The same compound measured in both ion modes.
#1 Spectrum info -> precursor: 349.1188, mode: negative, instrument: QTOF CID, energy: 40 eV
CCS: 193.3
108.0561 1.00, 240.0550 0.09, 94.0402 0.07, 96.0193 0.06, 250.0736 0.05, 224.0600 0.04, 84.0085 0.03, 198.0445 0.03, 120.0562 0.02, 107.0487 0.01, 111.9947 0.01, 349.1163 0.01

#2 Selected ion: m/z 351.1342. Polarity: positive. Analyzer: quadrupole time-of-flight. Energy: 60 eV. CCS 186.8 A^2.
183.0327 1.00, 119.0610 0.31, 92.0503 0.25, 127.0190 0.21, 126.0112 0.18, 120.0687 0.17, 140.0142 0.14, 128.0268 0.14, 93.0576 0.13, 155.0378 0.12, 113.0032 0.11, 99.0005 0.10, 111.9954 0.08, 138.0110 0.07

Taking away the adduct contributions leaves 350.1261 from 349.1188 as [M-H]-; 350.1269 from 351.1342 as [M+H]+.
Elemental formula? C15H19ClN6O2. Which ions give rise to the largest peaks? from the [M+H]+ precursor, 183.0327 C8H8ClN2O+, 126.0112 C6H5ClN+, 120.0687 C7H8N2+, 119.0610 C7H7N2+, 92.0503 C6H6N+. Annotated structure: CN(C)c1ncc(C(=O)NCC2CCC(c3ncn[nH]3)O2)cc1Cl.
